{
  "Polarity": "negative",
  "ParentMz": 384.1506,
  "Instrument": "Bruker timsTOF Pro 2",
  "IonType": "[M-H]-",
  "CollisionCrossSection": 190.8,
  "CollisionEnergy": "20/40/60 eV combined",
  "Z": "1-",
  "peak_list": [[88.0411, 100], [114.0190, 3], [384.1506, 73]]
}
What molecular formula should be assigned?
C18H25ClFN3O3
Which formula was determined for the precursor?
C18H24ClFN3O3-
Structure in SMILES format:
CC(C)(C)N1CCC(NC(=O)NCCC(=O)O)C1c1ccc(Cl)c(F)c1
